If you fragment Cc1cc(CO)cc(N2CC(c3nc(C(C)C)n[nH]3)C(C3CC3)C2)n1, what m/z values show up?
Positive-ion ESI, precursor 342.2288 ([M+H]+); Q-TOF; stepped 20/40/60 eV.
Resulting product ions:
MINOR (0-5%): 138.1032 [C7H12N3+]	122.0623 [C7H8NO+] | MODERATE (5-30%): 151.0878 [C8H11N2O+]	192.1500 [C11H18N3+]	231.1495 [C14H19N2O+]	150.1030 [C8H12N3+] | MAJOR (30-100%): 342.2294 [C19H28N5O+]
CCS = 192.3
